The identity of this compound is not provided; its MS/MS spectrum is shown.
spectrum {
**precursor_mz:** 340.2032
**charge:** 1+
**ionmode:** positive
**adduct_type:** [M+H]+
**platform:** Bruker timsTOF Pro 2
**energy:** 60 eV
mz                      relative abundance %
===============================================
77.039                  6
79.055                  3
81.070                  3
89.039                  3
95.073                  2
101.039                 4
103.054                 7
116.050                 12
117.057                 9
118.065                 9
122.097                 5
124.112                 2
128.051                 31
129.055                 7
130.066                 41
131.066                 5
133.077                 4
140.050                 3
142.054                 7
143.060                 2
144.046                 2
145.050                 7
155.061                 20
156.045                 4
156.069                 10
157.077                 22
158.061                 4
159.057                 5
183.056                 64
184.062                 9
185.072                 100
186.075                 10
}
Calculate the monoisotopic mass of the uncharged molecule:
339.1947
Ion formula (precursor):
C20H26N3O2+
Note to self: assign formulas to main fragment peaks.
185.072 C11H9N2O+, 183.056 C11H7N2O+, 128.051 C9H6N+
Deduce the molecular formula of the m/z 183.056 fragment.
C11H7N2O+
The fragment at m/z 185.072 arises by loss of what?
C9H17NO
Which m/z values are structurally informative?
77.039 = phenyl
Best-fit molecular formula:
C20H25N3O2
From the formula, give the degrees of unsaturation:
10
Functional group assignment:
amide; methoxy; benzene ring; piperidine; pyrazole
Annotated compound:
5-(methoxymethyl)-4-{octahydro-1H-cyclopenta[b]pyridine-1-carbonyl}-1-phenyl-1H-pyrazole
Tentative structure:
COCc1c(C(=O)N2CCCC3CCCC32)cnn1-c1ccccc1
